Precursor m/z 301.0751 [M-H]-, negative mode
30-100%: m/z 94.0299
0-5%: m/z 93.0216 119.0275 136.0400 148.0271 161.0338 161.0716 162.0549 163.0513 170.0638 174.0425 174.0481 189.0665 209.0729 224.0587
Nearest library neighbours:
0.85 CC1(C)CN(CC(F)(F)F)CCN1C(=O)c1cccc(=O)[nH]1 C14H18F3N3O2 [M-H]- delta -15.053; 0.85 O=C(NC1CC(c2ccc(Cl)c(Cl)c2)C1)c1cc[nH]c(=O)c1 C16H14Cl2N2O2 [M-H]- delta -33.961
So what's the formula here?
C16H15ClN2O2
Neutral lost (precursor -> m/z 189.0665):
C6H5Cl
Please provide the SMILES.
O=C(c1cccc(=O)[nH]1)N1CCCC1c1ccccc1Cl
Instrument:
Bruker timsTOF Pro 2
Collision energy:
40 eV
CCS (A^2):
172.7
